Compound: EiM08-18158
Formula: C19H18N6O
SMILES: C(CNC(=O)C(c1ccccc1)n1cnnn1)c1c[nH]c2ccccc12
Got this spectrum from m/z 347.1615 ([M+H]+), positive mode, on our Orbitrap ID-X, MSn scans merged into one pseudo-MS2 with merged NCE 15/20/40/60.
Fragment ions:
91.0542 = 24 <C7H7+>
115.0542 = 9 <C9H7+>
144.0807 = 16 <C10H10N+>
158.0838 = 19 <C10H10N2+>
178.0777 = 9
204.0807 = 20
205.0885 = 13
218.0964 = 8
220.1119 = 100
232.1120 = 14
249.1383 = 49 <C17H17N2+>
277.1333 = 40 <C18H17N2O+>
